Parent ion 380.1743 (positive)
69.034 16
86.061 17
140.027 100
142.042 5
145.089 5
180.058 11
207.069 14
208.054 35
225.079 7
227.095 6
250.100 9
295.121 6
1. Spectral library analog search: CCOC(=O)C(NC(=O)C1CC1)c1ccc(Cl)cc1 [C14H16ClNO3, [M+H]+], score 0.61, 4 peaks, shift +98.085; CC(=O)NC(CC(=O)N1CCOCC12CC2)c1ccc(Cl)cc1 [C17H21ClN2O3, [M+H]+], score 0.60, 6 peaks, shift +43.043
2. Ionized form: [M+H]+
3. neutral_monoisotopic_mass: 379.1663
4. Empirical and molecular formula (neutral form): C19H26ClN3O3
5. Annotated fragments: 250.100 C14H17ClNO+, 225.079 C11H14ClN2O+, 208.054 C11H11ClNO+, 207.069 C11H12ClN2+, 180.058 C10H11ClN+, 140.027 C7H7ClN+, 86.061 C4H8NO+, 69.034 C4H5O+
6. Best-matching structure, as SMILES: C(CCNC(=O)C1CC1)C(=O)Nc1ccc(Cl)c(CN2CCOCC2)c1
7. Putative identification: N-{4-chloro-3-[(morpholin-4-yl)methyl]phenyl}-4-(cyclopropylformamido)butanamide
8. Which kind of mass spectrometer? Bruker timsTOF Pro 2
9. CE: 40 eV
10. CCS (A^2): 182.8
